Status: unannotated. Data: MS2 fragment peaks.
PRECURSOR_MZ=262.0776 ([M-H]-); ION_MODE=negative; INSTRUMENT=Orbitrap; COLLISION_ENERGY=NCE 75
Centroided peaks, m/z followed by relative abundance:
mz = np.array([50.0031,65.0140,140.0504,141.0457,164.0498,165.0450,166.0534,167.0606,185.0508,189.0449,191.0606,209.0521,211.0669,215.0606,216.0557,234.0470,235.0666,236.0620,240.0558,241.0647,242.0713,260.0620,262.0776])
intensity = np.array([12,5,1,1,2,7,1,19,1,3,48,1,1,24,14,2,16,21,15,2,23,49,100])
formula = C16H10FN3
smiles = Fc1ccc(-c2ccc3c(c2)[nH]c2ccncc23)cn1
